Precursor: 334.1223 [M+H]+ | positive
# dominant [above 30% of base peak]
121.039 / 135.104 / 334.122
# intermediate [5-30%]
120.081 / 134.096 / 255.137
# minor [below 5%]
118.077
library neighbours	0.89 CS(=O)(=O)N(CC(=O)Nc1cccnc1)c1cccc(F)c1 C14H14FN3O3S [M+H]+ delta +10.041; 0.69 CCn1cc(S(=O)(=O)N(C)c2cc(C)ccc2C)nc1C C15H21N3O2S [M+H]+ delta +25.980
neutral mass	333.1147
formula	C16H19N3O3S
smiles	Cc1ccc(C)c(N(CC(=O)Nc2cccnc2)S(C)(=O)=O)c1
instrument	Orbitrap ID-X
collision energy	stepped or merged NCE 20/30/60
